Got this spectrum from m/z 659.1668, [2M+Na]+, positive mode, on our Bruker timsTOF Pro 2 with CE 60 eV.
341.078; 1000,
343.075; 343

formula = C15H15ClN4O2
